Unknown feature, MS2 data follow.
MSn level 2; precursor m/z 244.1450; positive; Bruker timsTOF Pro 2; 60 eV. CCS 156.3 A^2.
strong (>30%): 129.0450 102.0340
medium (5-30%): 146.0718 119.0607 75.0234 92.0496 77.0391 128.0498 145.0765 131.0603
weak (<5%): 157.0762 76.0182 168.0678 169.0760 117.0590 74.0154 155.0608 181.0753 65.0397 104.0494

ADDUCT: [M+H]+
FORMULA: C14H17N3O
SMILES: CC(Nc1ncnc2ccccc12)C1CCCO1
